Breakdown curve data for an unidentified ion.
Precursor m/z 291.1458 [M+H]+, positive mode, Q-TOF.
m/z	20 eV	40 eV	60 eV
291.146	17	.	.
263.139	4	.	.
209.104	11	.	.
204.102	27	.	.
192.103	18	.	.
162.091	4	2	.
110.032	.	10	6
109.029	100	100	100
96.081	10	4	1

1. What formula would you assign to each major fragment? 209.104 C9H13N4O2+, 204.102 C12H14NO2+, 192.103 C11H14NO2+, 109.029 C6H5O2+
2. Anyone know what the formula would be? C14H18N4O3
3. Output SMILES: Cc1ccc(C(=O)N2CCCC(O)(Cn3ccnn3)C2)o1
